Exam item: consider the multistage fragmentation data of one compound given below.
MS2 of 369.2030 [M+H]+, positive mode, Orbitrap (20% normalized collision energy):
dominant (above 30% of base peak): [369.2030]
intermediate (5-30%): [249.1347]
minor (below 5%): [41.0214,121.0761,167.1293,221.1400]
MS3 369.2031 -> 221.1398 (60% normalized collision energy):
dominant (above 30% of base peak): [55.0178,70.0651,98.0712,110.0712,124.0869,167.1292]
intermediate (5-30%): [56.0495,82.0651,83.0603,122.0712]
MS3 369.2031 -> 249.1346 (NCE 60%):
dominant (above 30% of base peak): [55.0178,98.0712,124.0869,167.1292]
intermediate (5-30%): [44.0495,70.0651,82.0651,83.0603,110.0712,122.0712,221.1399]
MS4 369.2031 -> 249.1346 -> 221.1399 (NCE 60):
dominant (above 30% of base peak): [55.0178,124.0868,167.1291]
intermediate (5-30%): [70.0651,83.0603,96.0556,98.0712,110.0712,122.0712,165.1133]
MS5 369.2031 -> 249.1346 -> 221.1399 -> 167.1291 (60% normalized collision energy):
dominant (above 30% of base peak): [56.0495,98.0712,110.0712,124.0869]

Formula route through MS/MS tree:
C19H25N6O2+ -(C8H8N2O)-> C11H17N4O+
C19H25N6O2+ -(C7H8N2)-> C12H17N4O2+ -(CO)-> C11H17N4O+ -(C3H2O)-> C8H15N4+
Determine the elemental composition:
C19H24N6O2
What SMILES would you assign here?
CN1C(=O)CC(C(=O)N2CCN(c3nccn3C)CC2)C1c1cccnc1
